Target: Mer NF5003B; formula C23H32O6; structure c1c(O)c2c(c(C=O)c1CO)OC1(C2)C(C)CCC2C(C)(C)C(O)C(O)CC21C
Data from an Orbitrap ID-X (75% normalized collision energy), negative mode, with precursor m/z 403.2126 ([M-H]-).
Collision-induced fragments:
44.998 11
69.034 4 C4H5O-
97.029 9
107.050 11 C7H7O-
108.021 4 C6H4O2-
109.029 5 C6H5O2-
121.029 12 C7H5O2-
122.037 17 C7H6O2-
123.045 25 C7H7O2-
125.024 5
135.045 9 C8H7O2-
137.024 17 C7H5O3-
149.024 8 C8H5O3-
150.032 15 C8H6O3-
151.040 100 C8H7O3-
152.048 8 C8H8O3-
165.019 11 C8H5O4-
179.035 85 C9H7O4-
180.042 8 C9H8O4-
191.034 3 C10H7O4-
